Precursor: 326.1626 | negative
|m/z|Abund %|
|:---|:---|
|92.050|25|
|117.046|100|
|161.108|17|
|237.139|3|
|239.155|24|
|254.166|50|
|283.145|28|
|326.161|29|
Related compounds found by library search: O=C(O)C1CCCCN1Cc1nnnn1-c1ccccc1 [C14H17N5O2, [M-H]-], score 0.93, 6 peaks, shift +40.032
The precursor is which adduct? [M-H]-
Neutral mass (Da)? 327.1695
Elemental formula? C17H21N5O2
Give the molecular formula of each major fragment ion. 92.050 C6H6N-
Which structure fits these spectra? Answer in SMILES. O=C(O)C1CC2CCCCC2N1Cc1nnnn1-c1ccccc1
Name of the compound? 1-[(1-phenyl-1H-1,2,3,4-tetrazol-5-yl)methyl]-octahydro-1H-indole-2-carboxylic acid
Which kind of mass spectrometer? Bruker timsTOF Pro 2
Which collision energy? 20/40/60 eV combined
Collision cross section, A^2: 171.4
